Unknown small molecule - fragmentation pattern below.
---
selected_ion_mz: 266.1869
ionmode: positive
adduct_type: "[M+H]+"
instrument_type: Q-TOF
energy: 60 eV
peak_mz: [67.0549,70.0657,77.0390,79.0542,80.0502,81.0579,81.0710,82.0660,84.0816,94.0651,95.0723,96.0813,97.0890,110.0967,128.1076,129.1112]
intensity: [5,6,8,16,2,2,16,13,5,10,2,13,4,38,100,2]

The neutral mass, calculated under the [M+H]+ assumption, is 266.1869 - 1.0073 = 265.1796 Da.
Note: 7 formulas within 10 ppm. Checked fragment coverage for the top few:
C7H23N9S -0.3 ppm, 84%
C14H23N3O2 +2.2 ppm, 99%
C7H20FN9O +8.1 ppm, 85%
Note: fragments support C14H23N3O2 best. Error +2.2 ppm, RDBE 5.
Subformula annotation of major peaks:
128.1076 C7H14NO+, loss of C7H10N2O
110.0967 C7H12N+, loss of C7H12N2O2
96.0813 C6H10N+, loss of C8H14N2O2
94.0651 C6H8N+, loss of C8H16N2O2
82.0660 C5H8N+, loss of C9H16N2O2
81.0710 C6H9+, loss of C8H15N3O2
79.0542 C6H7+, loss of C8H17N3O2
Result: {1-[(3-cyclopentyl-1,2,4-oxadiazol-5-yl)methyl]piperidin-3-yl}methanol | C14H23N3O2 | OCC1CCCN(Cc2nc(C3CCCC3)no2)C1
